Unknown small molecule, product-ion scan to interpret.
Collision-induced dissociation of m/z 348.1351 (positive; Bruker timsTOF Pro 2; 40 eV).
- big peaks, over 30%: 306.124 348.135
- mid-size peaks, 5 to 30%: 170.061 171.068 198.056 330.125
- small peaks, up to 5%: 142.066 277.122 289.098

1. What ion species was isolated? [M+H]+
2. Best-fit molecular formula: C20H17N3O3
3. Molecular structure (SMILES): CC(=O)Nc1cccc(NC(=O)c2cccc(Oc3ccncc3)c2)c1
